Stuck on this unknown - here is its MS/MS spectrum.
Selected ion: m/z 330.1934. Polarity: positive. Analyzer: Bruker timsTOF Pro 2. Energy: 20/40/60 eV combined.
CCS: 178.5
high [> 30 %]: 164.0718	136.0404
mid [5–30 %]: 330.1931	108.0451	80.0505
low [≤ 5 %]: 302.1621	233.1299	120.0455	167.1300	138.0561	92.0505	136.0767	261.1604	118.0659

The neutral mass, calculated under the [M+H]+ assumption, is 330.1934 - 1.0073 = 329.1861 Da.
25 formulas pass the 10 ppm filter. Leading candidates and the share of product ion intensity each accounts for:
C14H24FN5O3 -0.6 ppm, 100%
C15H28N3O3P -2.1 ppm, 99%
C17H23N5O2 +2.9 ppm, 100%
C11H25F2N5O4 -4.1 ppm, 98%
C12H29FN3O4P -5.6 ppm, 99%
Tie-break: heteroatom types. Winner C17H23N5O2 (+2.9 ppm, RDBE 9); runner-up C14H24FN5O3 needs more element kinds.
Diagnostic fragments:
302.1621 C15H20N5O2+, loss of ethylene (C2H4)
233.1299 C13H17N2O2+, loss of C4H7N3
164.0718 C9H10NO2+, loss of C8H14N4
136.0404 C7H6NO2+, loss of C10H18N4
108.0451 C6H6NO+, loss of C11H18N4O
80.0505 C5H6N+, loss of C12H18N4O2
The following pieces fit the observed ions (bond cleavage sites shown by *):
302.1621 *Oc1nc(C)ccc1C(=O)N1CCCC(Cn2cncn2)C1
164.0718 *C(=O)c1ccc(C)nc1OCC
136.0404 *Oc1nc(C)ccc1C(*)=O
108.0451 *Oc1nc(C)ccc1*
The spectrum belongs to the C17H23N5O2 compound CCOc1nc(C)ccc1C(=O)N1CCCC(Cn2cncn2)C1.
